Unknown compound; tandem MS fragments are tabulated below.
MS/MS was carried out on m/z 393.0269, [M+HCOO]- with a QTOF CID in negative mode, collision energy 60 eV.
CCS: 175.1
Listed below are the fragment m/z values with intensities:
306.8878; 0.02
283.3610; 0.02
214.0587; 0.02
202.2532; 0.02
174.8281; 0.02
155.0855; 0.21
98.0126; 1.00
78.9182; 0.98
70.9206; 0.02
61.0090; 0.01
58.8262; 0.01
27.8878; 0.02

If [M+HCOO]- is correct, the neutral compound is 393.0269 - 44.9982 = 348.0287 Da.
Allowing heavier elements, C13H15BrF2N2O2 fits at +0.6 ppm (RDBE 6).
Breaking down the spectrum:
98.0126 C3H2N2O2-, loss of C11H14BrF2O2
78.9182 Br-, loss of C14H16F2N2O4; bromide
The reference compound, CC(C)CN(CC(N)=O)C(=O)c1cc(F)c(F)cc1Br, has the formula C13H15BrF2N2O2.
